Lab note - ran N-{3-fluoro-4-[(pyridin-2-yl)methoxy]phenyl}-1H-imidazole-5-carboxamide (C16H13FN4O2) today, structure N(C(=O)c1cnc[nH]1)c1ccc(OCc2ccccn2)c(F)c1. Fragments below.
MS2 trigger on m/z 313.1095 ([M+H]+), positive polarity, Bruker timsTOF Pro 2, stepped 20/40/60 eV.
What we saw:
[313.1096, 14] = C16H14FN4O2+; [295.1025, 2]; [293.1034, 28] = C16H13N4O2+; [225.0658, 3] = C13H9N2O2+; [219.0934, 26] = C12H12FN2O+; [199.0870, 28] = C12H11N2O+; [183.0706, 6]; [182.0838, 4] = C12H10N2+; [171.0921, 4] = C11H11N2+; [154.0652, 5] = C11H8N+; [127.0432, 4]; [95.0243, 19] = C4H3N2O+; [93.0575, 100]; [92.0497, 8] = C6H6N+; [78.0339, 3] = C5H4N+; [66.0468, 2]
